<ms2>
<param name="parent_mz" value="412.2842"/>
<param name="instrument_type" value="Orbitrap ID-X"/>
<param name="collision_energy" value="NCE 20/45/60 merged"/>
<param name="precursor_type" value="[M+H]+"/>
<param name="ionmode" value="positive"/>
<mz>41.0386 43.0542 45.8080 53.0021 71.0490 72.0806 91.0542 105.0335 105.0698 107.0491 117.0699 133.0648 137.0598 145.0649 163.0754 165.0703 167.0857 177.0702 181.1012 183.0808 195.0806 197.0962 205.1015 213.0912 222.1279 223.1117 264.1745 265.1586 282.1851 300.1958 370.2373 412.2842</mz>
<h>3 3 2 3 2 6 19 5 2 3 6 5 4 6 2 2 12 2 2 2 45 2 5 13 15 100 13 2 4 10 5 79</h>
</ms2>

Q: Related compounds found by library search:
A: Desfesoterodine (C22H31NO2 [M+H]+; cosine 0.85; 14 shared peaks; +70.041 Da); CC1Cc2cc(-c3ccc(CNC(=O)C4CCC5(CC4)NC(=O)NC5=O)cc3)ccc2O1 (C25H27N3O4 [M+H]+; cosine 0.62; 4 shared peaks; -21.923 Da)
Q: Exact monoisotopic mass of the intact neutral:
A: 411.2773
Q: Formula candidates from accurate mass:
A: C24H39F2NS (-0.5 ppm), C26H37NO3 (-1.0 ppm), C20H43Cl2N3O (-3.4 ppm), C19H42NO6P (+4.7 ppm); 19 CHNOPSFCl formulas within 5 ppm
Q: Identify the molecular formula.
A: C26H37NO3
Q: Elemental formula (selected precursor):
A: C26H38NO3+
Q: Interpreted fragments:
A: 264.1745 C19H22N+, 223.1117 C16H15O+, 213.0912 C14H13O2+, 195.0806 C14H11O+, 91.0542 C7H7+
Q: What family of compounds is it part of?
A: Diphenylmethanes
Q: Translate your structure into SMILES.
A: CC(C)C(=O)Oc1ccc(CO)cc1C(CCN(C(C)C)C(C)C)c1ccccc1
Q: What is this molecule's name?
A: Fesoterodine
